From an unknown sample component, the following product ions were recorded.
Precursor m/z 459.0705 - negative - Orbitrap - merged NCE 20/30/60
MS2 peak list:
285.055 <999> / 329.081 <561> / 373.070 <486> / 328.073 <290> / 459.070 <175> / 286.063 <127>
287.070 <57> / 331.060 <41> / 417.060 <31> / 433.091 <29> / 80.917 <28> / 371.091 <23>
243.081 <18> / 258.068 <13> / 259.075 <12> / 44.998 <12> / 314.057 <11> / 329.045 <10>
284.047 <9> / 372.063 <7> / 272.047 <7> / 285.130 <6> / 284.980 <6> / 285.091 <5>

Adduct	[M-H]-
Fragments	373.070 C22H13O6-, 329.081 C21H13O4-, 328.073 C21H12O4-
Formula	C25H16O9
Class	1-benzopyrans
Groups	carboxylic acid; ester; lactone; benzene ring
Smiles	CC(=O)Oc1ccc2c(c1)Oc1cc(OC(C)=O)ccc1C21OC(=O)c2ccc(C(=O)O)cc21
Name	6-Carboxyfluorescein diacetate
